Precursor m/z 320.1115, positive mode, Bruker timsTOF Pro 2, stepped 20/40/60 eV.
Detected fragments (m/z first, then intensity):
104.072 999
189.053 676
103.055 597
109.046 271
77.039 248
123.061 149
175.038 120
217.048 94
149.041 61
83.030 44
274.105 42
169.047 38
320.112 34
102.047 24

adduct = [M+H]+
formula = C14H16F3NO4
smiles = CC(C)(NC(=O)CCc1ccccc1OC(F)(F)F)C(=O)O
